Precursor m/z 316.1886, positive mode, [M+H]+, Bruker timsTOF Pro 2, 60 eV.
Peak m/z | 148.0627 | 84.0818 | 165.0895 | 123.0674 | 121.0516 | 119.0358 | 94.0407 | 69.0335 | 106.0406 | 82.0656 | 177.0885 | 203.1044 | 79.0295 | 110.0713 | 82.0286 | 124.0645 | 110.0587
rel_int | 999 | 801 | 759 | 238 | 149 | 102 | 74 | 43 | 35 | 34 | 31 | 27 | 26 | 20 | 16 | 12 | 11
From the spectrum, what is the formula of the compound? C15H21N7O. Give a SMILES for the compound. Cn1ncc2c(N)nc(NC3CCN(C(=O)C4CC4)CC3)nc21.
